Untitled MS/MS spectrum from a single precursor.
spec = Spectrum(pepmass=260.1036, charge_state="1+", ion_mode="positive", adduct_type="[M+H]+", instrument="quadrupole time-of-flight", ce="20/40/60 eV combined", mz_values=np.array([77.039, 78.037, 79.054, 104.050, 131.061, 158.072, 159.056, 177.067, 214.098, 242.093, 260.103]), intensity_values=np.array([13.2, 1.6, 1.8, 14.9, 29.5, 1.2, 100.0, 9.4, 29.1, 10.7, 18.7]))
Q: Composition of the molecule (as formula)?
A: C13H13N3O3
Q: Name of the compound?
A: 1-{7-methylimidazo[1,2-a]pyridine-2-amido}cyclopropane-1-carboxylic acid
Q: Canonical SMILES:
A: Cc1ccn2cc(C(=O)NC3(C(=O)O)CC3)nc2c1
